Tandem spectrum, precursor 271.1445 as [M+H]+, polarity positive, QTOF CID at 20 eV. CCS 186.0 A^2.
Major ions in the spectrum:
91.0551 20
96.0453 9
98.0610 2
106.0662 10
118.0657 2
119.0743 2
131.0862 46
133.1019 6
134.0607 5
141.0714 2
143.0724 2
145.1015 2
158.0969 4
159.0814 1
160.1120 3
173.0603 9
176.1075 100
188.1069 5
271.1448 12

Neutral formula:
C16H18N2O2
Give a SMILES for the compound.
C=CCC(C(=O)NCc1cnoc1C)c1ccccc1
